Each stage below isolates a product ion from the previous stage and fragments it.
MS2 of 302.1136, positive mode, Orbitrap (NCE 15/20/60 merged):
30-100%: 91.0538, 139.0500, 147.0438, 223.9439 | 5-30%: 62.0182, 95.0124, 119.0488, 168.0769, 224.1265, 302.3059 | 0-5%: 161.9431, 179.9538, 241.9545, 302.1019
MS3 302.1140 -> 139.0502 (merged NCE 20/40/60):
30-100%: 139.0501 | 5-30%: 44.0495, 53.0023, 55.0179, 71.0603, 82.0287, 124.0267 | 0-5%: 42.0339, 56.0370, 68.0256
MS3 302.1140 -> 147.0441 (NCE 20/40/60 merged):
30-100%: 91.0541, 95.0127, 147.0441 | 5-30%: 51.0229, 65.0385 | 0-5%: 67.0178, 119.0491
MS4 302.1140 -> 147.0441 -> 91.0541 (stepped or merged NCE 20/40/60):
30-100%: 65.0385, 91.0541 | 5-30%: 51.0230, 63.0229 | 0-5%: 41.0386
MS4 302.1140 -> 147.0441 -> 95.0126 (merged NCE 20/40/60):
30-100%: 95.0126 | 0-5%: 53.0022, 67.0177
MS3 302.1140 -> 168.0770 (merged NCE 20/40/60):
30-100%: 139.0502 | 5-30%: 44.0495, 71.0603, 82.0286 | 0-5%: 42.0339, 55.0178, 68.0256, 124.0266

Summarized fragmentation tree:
C15H16N3O4+ -(C9H9NO2)-> C6H7N2O2+
C15H16N3O4+ -(C6H9N3O2)-> C9H7O2+ -(C2O2)-> C7H7+
C15H16N3O4+ -(C6H9N3O2)-> C9H7O2+ -(C4H4)-> C5H3O2+
C15H16N3O4+ -(C8H6O2)-> C7H10N3O2+
Adduct: [M+H]+
Formula: C15H15N3O4
Smiles: COc1nn(C)cc1C(=O)NCc1ccc(-c2ccco2)o1
